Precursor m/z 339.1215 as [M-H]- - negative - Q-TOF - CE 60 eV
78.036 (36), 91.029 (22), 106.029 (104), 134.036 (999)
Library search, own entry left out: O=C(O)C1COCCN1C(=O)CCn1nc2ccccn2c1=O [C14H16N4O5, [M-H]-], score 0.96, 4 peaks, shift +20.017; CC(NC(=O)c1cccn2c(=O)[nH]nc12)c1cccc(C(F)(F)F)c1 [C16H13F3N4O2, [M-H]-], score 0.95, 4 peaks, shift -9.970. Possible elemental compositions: C13H25O8P (+0.2 ppm), C16H16N6O3 (+1.1 ppm), C8H17F5N6O3 (+1.6 ppm), C24H17FO (+7.2 ppm), C16H21FN2O3S (+9.1 ppm); 66 CHNOPSFCl formulas within 10 ppm. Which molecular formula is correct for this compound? C16H16N6O3. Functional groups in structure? amide; urea; benzene ring; pyridine. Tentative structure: C(=O)(CCn1nc2ccccn2c1=O)Nc1ccc(NC(N)=O)cc1.
